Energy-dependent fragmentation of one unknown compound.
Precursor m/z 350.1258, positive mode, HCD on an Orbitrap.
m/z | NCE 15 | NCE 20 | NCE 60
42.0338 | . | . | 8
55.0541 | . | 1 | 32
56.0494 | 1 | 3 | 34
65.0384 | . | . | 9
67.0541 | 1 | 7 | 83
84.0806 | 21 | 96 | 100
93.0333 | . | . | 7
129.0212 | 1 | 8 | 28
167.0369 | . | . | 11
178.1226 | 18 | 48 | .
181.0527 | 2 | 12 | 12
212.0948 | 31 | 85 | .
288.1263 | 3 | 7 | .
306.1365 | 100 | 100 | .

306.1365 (C16H21ClN3O+) rules the low-energy spectrum, and 84.0806 (C5H10N+) rules the high-energy one.
Q: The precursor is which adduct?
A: [M+H]+
Q: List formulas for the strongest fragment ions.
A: 306.1365 C16H21ClN3O+, 212.0948 C10H15ClN3+, 181.0527 C9H10ClN2+, 178.1226 C11H16NO+, 167.0369 C8H8ClN2+, 129.0212 C5H6ClN2+, 84.0806 C5H10N+, 67.0541 C5H7+
Q: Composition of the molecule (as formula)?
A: C17H20ClN3O3
Q: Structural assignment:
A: O=C(O)C1(C(=O)N2CCC(Nc3ncccc3Cl)CC2)CC=CC1
